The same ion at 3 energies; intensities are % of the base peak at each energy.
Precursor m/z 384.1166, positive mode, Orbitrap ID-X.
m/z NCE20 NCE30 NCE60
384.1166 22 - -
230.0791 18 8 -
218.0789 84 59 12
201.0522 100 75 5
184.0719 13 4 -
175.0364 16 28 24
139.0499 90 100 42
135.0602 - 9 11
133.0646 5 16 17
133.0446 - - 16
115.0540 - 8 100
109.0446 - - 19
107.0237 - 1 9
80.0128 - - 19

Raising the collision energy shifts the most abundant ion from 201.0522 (C10H8F3O+) to 115.0540 (C9H7+).
Question: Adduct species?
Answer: [M+H]+
Question: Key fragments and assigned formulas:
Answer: 230.0791 C11H11F3NO+, 218.0789 C10H11F3NO+, 201.0522 C10H8F3O+, 184.0719 C7H10N3O3+, 175.0364 C8H6F3O+, 139.0499 C6H7N2O2+, 133.0646 C9H9O+, 115.0540 C9H7+
Question: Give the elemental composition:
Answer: C17H16F3N3O4
Question: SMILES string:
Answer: COC(=O)c1cnn(CC(=O)NC2(c3ccc(OC(F)(F)F)cc3)CC2)c1
